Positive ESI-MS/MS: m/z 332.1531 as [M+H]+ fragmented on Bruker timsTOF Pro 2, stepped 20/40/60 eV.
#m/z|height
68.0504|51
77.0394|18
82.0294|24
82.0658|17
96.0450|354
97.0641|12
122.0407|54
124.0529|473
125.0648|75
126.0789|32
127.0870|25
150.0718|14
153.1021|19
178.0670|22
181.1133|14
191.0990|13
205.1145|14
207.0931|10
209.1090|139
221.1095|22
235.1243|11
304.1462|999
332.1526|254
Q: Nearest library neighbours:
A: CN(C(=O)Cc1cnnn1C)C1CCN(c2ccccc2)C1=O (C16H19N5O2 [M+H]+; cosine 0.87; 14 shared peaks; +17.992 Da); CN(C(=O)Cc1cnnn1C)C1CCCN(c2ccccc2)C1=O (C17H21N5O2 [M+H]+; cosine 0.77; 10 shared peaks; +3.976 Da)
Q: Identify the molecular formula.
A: C16H18FN5O2
Q: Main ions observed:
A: 209.1090 C11H14FN2O+; 125.0648 C7H8FN+; 122.0407 C7H5FN+; 68.0504 C4H6N+
Q: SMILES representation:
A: CN(C(=O)Cc1cnnn1C)C1CCN(c2ccccc2F)C1=O
